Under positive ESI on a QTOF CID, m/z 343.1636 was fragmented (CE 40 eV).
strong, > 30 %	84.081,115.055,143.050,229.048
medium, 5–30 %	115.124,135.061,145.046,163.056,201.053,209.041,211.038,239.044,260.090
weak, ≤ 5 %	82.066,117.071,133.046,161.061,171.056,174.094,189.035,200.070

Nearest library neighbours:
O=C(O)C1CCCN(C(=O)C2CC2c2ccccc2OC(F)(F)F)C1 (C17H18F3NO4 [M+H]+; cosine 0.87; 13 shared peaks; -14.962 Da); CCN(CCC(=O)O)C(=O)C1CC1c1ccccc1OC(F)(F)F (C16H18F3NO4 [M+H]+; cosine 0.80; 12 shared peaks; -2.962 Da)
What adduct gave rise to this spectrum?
[M+H]+
Candidate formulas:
C18H25F2O2P (+0.9 ppm), C13H27ClN2O6 (+1.6 ppm), C17H21F3N2O2 (+2.4 ppm), C13H28Cl2N4O2 (-7.6 ppm), C16H23FN2O5 (-8.1 ppm); 55 CHNOPSFCl formulas within 10 ppm
Elemental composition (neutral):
C17H21F3N2O2
Structure, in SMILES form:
CN(C(=O)C1CC1c1ccccc1OC(F)(F)F)C1CCNCC1
